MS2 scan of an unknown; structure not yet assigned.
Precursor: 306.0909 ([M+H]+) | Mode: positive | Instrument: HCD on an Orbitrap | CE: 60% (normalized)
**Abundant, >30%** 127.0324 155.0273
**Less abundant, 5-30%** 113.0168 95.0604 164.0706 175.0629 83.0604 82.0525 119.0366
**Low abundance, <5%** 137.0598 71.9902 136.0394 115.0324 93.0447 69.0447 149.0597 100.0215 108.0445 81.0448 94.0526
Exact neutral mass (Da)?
305.0834
Precursor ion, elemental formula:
C14H16N3O3S+
Major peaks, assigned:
155.0273 C6H7N2OS+; 127.0324 C5H7N2S+; 113.0168 C4H5N2S+
m/z 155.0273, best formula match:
C6H7N2OS+
Which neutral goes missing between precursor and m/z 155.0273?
C8H9NO2
Molecular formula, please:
C14H15N3O3S
Rings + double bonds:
9
List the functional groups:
amide, thioether, benzene ring, imidazole
Putative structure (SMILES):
Cn1ccnc1SCC(=O)Nc1ccc2c(c1)OCCO2
What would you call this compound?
N-(2,3-dihydro-1,4-benzodioxin-6-yl)-2-[(1-methyl-1H-imidazol-2-yl)sulfanyl]acetamide
